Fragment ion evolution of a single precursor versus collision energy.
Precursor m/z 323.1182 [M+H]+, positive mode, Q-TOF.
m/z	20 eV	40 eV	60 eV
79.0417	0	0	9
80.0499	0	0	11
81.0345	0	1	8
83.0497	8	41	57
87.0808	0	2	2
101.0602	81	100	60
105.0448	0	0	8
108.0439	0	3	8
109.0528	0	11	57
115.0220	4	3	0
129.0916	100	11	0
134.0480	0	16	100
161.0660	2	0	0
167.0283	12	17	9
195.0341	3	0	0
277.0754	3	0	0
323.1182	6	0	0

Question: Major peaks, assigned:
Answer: 129.0916 C7H13O2+; 101.0602 C5H9O2+; 83.0497 C5H7O+
Question: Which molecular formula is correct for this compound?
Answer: C14H18N4O3S
Question: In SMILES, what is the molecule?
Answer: CCOC(=O)CCC(C)Sc1nnnn1-c1ccc(O)cc1
